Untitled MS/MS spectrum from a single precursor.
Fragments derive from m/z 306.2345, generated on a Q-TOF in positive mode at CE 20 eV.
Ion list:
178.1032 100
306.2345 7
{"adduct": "[M+H]+", "neutral_mass": "305.2267", "fragments": "178.1032 C11H13FN+", "formula": "C18H28FN3", "groups": "primary amine; tertiary amine; aniline nitrogen; benzene ring; piperidine; pyrrolidine; aryl fluoride", "smiles": "CC(N)C1CCN(Cc2c(F)cccc2N2CCCC2)CC1"}
